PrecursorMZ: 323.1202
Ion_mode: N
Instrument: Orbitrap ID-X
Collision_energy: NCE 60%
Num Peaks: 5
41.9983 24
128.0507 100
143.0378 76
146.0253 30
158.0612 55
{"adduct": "[M-H]-", "candidate_formulas": "C13H25ClN2O3S (+0.1 ppm), C19H17FN2O2 (+0.2 ppm), C14H20F4N2S (-2.6 ppm), C17H22FO3P (-4.9 ppm), C12H14F2N8O (+5.0 ppm); 27 CHNOPSFCl formulas within 5 ppm", "formula": "C19H17FN2O2", "name": "N-[2-(4-fluorophenyl)ethyl]-6-methoxyquinoline-4-carboxamide", "smiles": "c1(CCNC(=O)c2ccnc3ccc(OC)cc23)ccc(F)cc1"}
